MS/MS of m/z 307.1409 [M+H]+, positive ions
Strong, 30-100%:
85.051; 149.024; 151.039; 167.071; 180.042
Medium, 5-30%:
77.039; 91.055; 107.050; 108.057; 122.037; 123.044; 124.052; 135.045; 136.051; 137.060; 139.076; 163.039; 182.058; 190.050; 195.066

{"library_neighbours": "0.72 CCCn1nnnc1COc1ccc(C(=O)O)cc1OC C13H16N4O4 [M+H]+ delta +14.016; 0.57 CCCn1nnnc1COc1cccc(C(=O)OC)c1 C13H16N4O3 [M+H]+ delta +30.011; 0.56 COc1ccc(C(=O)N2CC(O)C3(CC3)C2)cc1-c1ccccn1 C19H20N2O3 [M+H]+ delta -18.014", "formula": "C14H18N4O4", "diagnostic_ions": "135.045 = methylenedioxybenzyl or methoxybenzoyl", "smiles": "CCCn1nnnc1COc1ccc(C(=O)OC)cc1OC", "instrument": "Bruker timsTOF Pro 2", "collision_energy": "40 eV", "ccs": "173.6"}
